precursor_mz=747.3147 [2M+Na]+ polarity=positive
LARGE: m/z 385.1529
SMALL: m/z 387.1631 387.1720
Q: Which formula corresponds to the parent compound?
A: C22H22N2O3
Q: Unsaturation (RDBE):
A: 13
Q: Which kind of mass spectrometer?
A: Bruker timsTOF Pro 2
Q: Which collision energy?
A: 60 eV
Q: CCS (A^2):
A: 281.3
